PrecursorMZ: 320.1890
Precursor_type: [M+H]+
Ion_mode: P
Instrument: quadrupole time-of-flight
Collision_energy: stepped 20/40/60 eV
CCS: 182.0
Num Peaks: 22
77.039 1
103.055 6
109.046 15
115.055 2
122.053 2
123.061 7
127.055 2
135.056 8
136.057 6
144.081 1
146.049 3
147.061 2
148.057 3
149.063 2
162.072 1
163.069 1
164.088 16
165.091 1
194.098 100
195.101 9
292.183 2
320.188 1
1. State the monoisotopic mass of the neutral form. 319.1808
2. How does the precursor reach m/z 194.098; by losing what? C5H10N4
3. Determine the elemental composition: C16H22FN5O
4. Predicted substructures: tertiary amine, benzene ring, morpholine, aryl fluoride
5. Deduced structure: CCCCn1nnnc1CN1CCOC(c2ccc(F)cc2)C1
